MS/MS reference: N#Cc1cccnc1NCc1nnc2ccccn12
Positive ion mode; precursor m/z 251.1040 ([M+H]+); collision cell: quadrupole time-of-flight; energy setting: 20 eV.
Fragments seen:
95.0608 4.9 (C5H7N2+);
120.0561 16.6 (C6H6N3+);
130.0407 2.7 (C7H4N3+);
132.0563 100.0 (C7H6N3+);
157.0515 5.2;
251.1049 41.2 (C13H11N6+)
